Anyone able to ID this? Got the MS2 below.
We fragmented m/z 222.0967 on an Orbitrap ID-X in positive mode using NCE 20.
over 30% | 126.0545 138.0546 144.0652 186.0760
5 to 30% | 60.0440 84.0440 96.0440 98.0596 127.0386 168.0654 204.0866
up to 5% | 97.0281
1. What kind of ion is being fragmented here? [M+H]+
2. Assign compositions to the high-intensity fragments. 144.0652 C6H10NO3+, 138.0546 C7H8NO2+, 126.0545 C6H8NO2+
3. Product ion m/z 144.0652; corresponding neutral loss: C2H6O3
4. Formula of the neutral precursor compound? C8H15NO6
5. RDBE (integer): 2
6. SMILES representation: O=CC(NC(C)=O)C(O)C(O)C(O)CO
